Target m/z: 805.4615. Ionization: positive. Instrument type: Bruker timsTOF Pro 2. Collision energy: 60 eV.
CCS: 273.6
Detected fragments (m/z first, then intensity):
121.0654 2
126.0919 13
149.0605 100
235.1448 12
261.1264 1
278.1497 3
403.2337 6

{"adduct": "[2M+H]+", "neutral_mass": "402.2267", "precursor_ion": "C42H61N8O8+", "fragments": "403.2337 C21H31N4O4+; 235.1448 C13H19N2O2+; 149.0605 C9H9O2+; 126.0919 C7H12NO+", "formula": "C21H30N4O4", "rdbe": "9", "groups": "amide, lactam, methoxy, urea, benzene ring, piperazine", "smiles": "C(C)CN1CC(NC(=O)N2CCN(C(=O)c3ccc(C)c(OC)c3)CC2)CC1=O"}
